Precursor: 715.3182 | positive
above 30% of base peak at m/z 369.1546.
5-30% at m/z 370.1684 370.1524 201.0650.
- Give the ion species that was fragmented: [2M+Na]+
- Top-ranked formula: C17H22N4O4
- Determine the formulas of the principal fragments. 201.0650 C11H9N2O2+
- Structure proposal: CNC(=O)C1CC(=O)N(C2CN(C(=O)c3nc(C4CC4)oc3C)C2)C1
- Instrument: Bruker timsTOF Pro 2
- Which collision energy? 40 eV
- CCS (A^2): 261.7
